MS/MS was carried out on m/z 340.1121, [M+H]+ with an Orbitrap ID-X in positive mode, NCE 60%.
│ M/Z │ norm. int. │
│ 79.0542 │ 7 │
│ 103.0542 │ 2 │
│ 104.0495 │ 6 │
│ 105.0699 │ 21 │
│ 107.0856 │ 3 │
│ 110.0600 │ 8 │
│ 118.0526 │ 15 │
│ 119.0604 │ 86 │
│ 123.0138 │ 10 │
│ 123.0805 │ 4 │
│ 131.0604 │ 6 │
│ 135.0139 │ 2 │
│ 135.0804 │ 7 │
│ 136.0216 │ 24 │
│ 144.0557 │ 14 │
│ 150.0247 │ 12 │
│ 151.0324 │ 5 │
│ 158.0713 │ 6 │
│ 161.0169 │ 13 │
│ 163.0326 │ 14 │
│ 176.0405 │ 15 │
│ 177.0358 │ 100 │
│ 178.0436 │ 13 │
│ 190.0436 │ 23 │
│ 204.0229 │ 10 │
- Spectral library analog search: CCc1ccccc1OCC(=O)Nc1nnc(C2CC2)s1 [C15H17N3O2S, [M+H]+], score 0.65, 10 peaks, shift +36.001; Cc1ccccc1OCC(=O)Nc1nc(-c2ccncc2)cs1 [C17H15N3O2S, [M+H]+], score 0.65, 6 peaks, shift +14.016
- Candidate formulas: C18H17N3O2S (+2.0 ppm), C9H18ClN7O5 (-2.9 ppm), C16H19FNO4P (+3.7 ppm), C10H21N5O4S2 (+3.9 ppm), C12H19F2N3O4S (-4.7 ppm); 38 CHNOPSFCl formulas within 5 ppm
- Identify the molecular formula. C18H17N3O2S
- What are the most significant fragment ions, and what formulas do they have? 190.0436 C9H8N3S+; 178.0436 C8H8N3S+; 163.0326 C8H7N2S+; 161.0169 C8H5N2S+; 105.0699 C8H9+
- Suggested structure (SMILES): Cc1ccc(OCC(=O)Nc2ncc(-c3ccccn3)s2)c(C)c1
